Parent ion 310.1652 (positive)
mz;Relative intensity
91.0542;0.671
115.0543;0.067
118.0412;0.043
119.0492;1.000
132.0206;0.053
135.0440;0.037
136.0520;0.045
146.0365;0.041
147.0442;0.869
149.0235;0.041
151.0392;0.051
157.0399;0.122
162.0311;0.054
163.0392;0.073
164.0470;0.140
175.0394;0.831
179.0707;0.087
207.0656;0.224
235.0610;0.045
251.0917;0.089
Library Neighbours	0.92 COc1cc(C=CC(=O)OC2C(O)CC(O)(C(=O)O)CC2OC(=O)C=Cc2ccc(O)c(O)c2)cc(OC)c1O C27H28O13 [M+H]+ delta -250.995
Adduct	[M]+
Formula	C16H24NO5+
Fragments	175.0394 C10H7O3+, 147.0442 C9H7O2+, 119.0492 C8H7O+
Class	Phenylpropanoids and polyketides > Cinnamic acids and derivatives > Hydroxycinnamic acids and derivatives
Np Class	Shikimates and Phenylpropanoids / Phenylpropanoids (C6-C3) / Cinnamic acids and derivatives
Groups	ester, phenol, methoxy, quaternary ammonium, benzene ring
Smiles	COc1cc(C=CC(=O)OCC[N+](C)(C)C)cc(OC)c1O
Name	sinapine iodide
Main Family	Brassicaceae
Instrument	Orbitrap ID-X
Collision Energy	NCE 60
